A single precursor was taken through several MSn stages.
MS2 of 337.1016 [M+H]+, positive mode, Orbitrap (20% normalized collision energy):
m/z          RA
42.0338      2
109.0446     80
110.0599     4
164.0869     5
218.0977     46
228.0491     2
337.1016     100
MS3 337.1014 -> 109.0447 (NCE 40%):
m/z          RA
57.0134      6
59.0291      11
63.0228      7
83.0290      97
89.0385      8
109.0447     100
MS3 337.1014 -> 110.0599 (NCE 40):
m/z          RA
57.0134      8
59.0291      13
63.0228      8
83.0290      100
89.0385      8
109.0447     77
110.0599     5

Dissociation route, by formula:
C16H18FN2O3S+ -(C9H12N2O3S)-> C7H6F+
C16H18FN2O3S+ -(C10H10FNO2S)-> C6H8NO+
1. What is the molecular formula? C16H17FN2O3S
2. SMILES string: Cc1cc(OC2CN(S(=O)(=O)Cc3ccc(F)cc3)C2)ccn1
